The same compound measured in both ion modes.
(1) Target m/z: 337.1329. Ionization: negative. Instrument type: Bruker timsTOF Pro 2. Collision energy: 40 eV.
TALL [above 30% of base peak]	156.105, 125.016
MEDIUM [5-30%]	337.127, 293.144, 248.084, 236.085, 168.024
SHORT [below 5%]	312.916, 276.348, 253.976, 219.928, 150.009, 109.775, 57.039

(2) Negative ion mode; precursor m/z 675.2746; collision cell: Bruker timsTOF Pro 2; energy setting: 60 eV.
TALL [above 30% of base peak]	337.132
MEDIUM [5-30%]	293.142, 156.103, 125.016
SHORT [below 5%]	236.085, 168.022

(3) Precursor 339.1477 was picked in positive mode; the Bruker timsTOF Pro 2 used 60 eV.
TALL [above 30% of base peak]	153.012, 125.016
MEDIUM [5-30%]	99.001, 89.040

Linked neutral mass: 338.1402 from 337.1329 as [M-H]-; 338.1409 from 675.2746 as [2M-H]-; 338.1404 from 339.1477 as [M+H]+
1. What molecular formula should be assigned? C17H23ClN2O3
2. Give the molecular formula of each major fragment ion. from the [M+H]+ precursor, 153.012 C8H6ClO+; 125.016 C7H6Cl+; 89.040 C7H5+
3. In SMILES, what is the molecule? CCN(CC(=O)O)C1CCN(C(=O)c2ccc(Cl)c(C)c2)CC1
